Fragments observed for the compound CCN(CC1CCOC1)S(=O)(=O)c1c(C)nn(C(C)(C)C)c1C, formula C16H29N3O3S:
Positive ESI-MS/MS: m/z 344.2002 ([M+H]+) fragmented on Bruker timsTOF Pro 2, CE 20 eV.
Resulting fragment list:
Peak m/z    norm. int.  Annotation
===================================
128.1078    9           C7H14NO+
130.1233    3           C7H16NO+
159.0232    6
192.0701    5           C7H14NO3S+
216.0815    3
288.1386    100         C12H22N3O3S+
344.2017    8           C16H30N3O3S+
